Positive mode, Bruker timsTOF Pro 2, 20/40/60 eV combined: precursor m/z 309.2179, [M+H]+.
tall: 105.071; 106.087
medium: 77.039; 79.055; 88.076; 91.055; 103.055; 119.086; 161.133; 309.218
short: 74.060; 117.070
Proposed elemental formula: C17H28N2O3. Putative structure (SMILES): COCC(O)CNC(=O)NC(c1ccccc1C)C(C)(C)C.
